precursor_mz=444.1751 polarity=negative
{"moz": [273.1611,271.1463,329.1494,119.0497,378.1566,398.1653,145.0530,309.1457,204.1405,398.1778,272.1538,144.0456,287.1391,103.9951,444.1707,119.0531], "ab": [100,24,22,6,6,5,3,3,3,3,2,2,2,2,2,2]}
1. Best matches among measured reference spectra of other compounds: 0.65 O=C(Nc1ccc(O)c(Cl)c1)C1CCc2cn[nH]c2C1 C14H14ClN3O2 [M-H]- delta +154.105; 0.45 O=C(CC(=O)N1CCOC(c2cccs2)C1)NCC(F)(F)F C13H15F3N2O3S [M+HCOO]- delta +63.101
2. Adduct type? [M+HCOO]-
3. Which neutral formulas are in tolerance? C19H24F3N3O3 (-0.2 ppm), C11H26ClF4N7O2 (-0.9 ppm), C16H28ClF6NO (+1.3 ppm), C14H27F6N3OS (-2.5 ppm), C15H28F3N5S2 (+7.7 ppm); 93 CHNOPSFCl formulas within 10 ppm
4. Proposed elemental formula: C19H24F3N3O3
5. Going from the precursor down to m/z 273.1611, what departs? C4H4F3NO3
6. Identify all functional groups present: amide, lactam, benzene ring, trifluoromethyl
7. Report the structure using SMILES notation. CCCN(CCC)C(=O)c1cccc(C(=O)N2CC(=O)N(CC(F)(F)F)C2)c1
8. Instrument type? Bruker timsTOF Pro 2
9. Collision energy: 20/40/60 eV combined
10. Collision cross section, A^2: 197.6
